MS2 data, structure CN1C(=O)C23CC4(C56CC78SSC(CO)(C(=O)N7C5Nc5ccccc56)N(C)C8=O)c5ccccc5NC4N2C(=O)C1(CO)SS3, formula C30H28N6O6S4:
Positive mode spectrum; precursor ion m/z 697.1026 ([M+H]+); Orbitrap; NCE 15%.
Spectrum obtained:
267.1006 = 2 / 282.0877 = 2 / 283.0953 = 15 / 284.1031 = 41 / 285.1109 = 27 / 286.1188 = 38 / 348.0468 = 100 / 350.0625 = 61 "C15H16N3O3S2+"
